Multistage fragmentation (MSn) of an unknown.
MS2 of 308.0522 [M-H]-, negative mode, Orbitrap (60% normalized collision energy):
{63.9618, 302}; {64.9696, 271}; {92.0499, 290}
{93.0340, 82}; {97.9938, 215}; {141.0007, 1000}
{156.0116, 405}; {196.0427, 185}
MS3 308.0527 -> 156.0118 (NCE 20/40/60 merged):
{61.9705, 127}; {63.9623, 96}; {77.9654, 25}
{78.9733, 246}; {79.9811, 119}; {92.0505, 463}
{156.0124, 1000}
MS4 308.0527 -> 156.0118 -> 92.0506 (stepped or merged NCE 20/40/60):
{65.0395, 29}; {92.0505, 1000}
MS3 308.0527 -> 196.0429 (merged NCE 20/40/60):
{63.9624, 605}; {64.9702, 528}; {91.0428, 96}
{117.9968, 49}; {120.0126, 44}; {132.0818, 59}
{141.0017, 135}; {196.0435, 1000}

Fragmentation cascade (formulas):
C13H14N3O2S2- -(C7H8N2S)-> C6H6NO2S-
C13H14N3O2S2- -(C4H4N2S)-> C9H10NO2S-
Formula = C13H15N3O2S2
Smiles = O=S(=O)(NC1CCN(c2nccs2)C1)c1ccccc1
